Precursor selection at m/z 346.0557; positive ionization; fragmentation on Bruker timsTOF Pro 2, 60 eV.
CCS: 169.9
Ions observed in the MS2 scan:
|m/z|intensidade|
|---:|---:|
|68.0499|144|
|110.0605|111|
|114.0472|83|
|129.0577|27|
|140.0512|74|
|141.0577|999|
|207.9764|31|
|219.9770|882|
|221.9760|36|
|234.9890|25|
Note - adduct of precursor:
[M+H]+
What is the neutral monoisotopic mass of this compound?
345.0477
Precursor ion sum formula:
C16H17BrN3O+
Can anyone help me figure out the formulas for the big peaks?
219.9770 C10H7BrN+; 141.0577 C10H7N+; 68.0499 C4H6N+
Molecular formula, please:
C16H16BrN3O
Which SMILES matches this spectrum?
Cc1noc(C)c1CNCc1cc(Br)cc2cccnc12
